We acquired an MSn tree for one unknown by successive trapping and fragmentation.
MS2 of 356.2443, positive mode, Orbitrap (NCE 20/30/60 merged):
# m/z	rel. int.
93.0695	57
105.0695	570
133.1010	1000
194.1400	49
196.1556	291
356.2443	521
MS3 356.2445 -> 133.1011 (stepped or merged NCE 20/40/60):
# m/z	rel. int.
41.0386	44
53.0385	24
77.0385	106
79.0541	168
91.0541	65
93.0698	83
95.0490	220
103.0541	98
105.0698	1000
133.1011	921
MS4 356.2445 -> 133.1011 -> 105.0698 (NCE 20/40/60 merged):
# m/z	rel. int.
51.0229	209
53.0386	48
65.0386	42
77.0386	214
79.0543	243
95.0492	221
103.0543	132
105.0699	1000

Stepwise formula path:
C20H30N5O+ -(C10H17N5O)-> C10H13+ -(C2H4)-> C8H9+
What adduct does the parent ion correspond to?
[M+H]+
Predicted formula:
C20H29N5O
Which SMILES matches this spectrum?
Cc1ccc(C(C)(C)C(=O)N2CCC(c3nc(N(C)C)n[nH]3)CC2)cc1
